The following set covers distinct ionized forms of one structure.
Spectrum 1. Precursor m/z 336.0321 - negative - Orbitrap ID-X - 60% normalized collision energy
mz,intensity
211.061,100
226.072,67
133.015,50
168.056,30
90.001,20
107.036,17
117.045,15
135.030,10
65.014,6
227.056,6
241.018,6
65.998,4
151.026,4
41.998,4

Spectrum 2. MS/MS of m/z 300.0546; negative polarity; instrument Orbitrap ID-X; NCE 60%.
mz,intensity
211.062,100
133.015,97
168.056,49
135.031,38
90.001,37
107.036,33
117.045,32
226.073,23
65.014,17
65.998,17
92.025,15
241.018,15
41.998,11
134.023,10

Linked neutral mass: 301.0627 from 336.0321 as [M+Cl]-, 301.0619 from 300.0546 as [M-H]-
What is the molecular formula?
C13H11N5O2S
Fragment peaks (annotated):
from the [M+Cl]- precursor, 211.061 C11H7N4O-; 135.030 C5H3N4O-; 133.015 C5HN4O-; 107.036 C4H3N4-; 90.001 C2H4NOS-
Connectivity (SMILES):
NC(=O)CSc1nc2[nH]ncc2c(=O)n1-c1ccccc1
